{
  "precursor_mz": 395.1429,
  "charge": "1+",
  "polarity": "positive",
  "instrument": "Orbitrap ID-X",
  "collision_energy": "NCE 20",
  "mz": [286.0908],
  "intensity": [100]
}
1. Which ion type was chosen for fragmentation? [M+H]+
2. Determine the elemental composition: C19H23FN2O4S
3. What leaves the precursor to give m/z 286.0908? C6H7NO
4. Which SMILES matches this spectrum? COc1ccc(F)cc1S(=O)(=O)N1CCC(COc2ncccc2C)CC1
